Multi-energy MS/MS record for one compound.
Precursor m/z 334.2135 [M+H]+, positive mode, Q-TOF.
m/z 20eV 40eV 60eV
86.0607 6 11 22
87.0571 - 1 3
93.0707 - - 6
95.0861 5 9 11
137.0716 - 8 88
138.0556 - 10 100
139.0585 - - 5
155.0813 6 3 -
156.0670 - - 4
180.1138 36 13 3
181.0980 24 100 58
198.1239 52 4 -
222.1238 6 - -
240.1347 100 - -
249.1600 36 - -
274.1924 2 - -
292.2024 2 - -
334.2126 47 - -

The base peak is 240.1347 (C11H18N3O3+) when the collision energy is low and 138.0556 (C7H8NO2+) when it is high.
1. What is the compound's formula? C18H27N3O3
2. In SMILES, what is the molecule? CC(=O)N1CCN(C(=O)c2cc(C(C)C)on2)CC12CCCCC2
